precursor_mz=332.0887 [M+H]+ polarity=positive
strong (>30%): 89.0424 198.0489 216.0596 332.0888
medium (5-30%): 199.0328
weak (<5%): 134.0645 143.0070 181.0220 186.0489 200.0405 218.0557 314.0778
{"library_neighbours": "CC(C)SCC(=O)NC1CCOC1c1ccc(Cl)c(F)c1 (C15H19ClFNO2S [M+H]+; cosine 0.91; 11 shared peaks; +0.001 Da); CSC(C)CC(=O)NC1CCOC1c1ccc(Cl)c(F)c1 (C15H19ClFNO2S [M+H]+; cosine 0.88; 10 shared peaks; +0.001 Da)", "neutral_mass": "331.0809", "formula": "C15H19ClFNO2S", "precursor_ion": "C15H20ClFNO2S+", "fragments": "216.0596 C10H12ClFNO+, 198.0489 C10H10ClFN+, 89.0424 C4H9S+", "groups": "amide; thioether; benzene ring; aryl fluoride; aryl chloride", "name": "rac-N-[(2R,3S)-2-(4-chloro-3-fluorophenyl)oxolan-3-yl]-2-(methylsulfanyl)butanamide", "smiles": "CCC(SC)C(=O)NC1CCOC1c1ccc(Cl)c(F)c1", "instrument": "Bruker timsTOF Pro 2", "collision_energy": "20 eV", "ccs": "176.1"}
